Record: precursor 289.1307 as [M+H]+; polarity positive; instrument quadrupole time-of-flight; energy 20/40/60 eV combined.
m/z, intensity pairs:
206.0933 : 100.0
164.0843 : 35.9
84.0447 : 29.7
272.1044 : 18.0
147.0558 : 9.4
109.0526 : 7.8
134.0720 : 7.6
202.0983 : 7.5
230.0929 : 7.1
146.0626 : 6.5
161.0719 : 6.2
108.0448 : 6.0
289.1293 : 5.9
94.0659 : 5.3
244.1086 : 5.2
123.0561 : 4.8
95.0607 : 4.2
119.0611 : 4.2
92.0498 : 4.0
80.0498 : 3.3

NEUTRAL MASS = 288.1222
FORMULA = C14H16N4O3
RDBE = 9
SMILES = Cc1nc(COc2ccc(NC(=O)C3(N)CC3)cc2)no1
